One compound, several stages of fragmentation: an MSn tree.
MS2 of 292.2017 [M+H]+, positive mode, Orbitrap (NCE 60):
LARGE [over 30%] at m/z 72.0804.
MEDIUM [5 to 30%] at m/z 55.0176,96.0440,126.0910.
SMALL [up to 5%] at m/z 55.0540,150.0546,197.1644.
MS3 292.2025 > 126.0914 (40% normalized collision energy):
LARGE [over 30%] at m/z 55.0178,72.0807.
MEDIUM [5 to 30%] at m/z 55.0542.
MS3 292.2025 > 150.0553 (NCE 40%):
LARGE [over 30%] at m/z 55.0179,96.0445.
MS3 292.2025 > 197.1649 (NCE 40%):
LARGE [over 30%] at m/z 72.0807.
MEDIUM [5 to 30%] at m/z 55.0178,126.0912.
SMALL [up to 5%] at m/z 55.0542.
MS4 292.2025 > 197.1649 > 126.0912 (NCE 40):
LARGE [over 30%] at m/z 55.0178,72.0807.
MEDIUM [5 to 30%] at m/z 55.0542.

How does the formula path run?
C16H26N3O2+ -(C9H14N2O)-> C7H12NO+
C16H26N3O2+ -(C8H18N2)-> C8H8NO2+
C16H26N3O2+ -(C5H5NO)-> C11H21N2O+ -(C4H9N)-> C7H12NO+
Best-fit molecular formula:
C16H25N3O2
Putative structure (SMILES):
CC(C)(CNC(=O)CCn1ccccc1=O)N1CCCC1
